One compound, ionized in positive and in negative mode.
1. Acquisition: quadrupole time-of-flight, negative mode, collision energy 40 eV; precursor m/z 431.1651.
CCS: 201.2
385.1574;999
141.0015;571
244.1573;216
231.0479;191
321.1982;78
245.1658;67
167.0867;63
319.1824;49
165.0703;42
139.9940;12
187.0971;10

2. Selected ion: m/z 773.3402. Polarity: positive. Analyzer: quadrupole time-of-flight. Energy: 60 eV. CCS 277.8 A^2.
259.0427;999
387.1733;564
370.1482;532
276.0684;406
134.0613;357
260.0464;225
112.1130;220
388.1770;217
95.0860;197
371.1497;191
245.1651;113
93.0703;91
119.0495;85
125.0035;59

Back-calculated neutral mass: 386.1669 from 431.1651 as [M+HCOO]-; 386.1665 from 773.3402 as [2M+H]+.
FORMULA: C21H26N2O3S
FRAGMENTS: from the [M+HCOO]- precursor, 385.1574 C21H25N2O3S-; 245.1658 C15H21N2O-; 231.0479 C13H11O2S-; 141.0015 C6H5O2S-
SMILES: NCC1CCC(NC(=O)c2cccc(CS(=O)(=O)c3ccccc3)c2)CC1
